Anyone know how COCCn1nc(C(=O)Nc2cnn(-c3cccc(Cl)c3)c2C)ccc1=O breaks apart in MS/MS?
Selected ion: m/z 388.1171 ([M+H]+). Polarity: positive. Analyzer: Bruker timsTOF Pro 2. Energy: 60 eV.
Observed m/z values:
111.000(255); 123.056(34); 144.069(36); 151.051(90); 152.027(999); 156.069(38); 164.027(54); 171.080(40); 179.038(50); 199.075(50); 206.049(69); 234.045(88)
